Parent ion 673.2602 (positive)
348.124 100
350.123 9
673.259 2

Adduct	[2M+Na]+
Formula	C16H23NO4S
Precursor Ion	C32H46N2NaO8S2+
Fragments	348.124 C16H23NNaO4S+
Instrument	Bruker timsTOF Pro 2
Collision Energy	stepped 20/40/60 eV
Ccs	257.1
